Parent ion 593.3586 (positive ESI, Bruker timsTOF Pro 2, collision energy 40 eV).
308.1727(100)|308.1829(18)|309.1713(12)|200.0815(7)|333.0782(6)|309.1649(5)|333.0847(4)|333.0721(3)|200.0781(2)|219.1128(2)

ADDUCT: [2M+Na]+
NEUTRAL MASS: 285.1841
FORMULA: C17H23N3O
FRAGMENTS: 308.1727 C17H23N3NaO+; 200.0815 C11H10N3O+
SMILES: CN(C)c1ncccc1C(=O)N1CC2(CCC2)C1C1CC1
